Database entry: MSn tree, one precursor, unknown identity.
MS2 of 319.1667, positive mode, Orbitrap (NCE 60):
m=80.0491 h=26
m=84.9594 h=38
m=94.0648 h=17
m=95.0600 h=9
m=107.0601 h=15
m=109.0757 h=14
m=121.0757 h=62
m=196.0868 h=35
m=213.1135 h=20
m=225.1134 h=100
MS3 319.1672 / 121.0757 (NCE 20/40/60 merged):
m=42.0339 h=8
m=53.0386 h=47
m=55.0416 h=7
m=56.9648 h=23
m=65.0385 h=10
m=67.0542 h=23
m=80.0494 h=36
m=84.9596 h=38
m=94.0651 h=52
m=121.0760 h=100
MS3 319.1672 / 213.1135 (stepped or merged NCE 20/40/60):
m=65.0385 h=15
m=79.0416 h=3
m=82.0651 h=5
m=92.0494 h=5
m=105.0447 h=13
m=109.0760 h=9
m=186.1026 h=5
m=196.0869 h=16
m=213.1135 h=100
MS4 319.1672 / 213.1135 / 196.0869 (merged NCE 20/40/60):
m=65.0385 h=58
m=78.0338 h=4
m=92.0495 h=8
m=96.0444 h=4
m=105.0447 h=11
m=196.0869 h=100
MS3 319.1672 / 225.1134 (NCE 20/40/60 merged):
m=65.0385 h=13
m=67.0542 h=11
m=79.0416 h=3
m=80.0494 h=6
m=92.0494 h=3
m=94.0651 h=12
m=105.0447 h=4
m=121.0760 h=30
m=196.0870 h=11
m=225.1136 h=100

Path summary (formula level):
C18H19N6+, minus C11H10N4 gives C7H9N2+
C18H19N6+, minus C6H6N2 gives C12H13N4+, minus H3N gives C12H10N3+
C18H19N6+, minus C5H6N2 gives C13H13N4+
ADDUCT	[M+H]+
FORMULA	C18H18N6
SMILES	c1cncc(-c2nc3c(c(N4CCc5cn[nH]c5C4)n2)CCC3)c1
